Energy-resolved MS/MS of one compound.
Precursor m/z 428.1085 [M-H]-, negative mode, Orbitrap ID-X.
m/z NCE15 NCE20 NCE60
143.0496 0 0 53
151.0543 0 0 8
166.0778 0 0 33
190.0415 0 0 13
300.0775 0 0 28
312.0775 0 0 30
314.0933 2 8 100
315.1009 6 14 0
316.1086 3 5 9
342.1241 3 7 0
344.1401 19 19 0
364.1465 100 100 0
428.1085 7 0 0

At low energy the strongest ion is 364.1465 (C21H19FN3O2-), but at high energy 314.0933 (C19H12N3O2-) outgrows it.
{"fragments": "364.1465 C21H19FN3O2-, 344.1401 C21H18N3O2-, 314.0933 C19H12N3O2-, 166.0778 C8H9FN3-", "formula": "C21H20FN3O4S", "smiles": "CCOc1ccc2ccccc2c1C(=O)Nc1cc2c(cc1F)N(C)S(=O)(=O)N2C"}
